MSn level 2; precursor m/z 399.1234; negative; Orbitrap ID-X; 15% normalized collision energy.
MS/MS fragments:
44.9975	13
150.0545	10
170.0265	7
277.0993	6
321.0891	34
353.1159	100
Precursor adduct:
[M+HCOO]-
Anyone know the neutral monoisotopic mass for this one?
354.1249
Give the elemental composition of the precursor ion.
C17H23N2O7S-
Assign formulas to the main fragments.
353.1159 C16H21N2O5S-; 44.9975 CHO2-
What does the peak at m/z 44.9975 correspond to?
CHO2-
Detected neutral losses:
CH2O2 (formic acid from the adduct) to 353.1159
Best-fit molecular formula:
C16H22N2O5S
What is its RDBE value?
7
Substructures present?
ester; amide; methoxy; thioether; benzene ring
Assigned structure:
COC(=O)C(CCSC)NC(=O)CNC(=O)c1ccc(OC)cc1
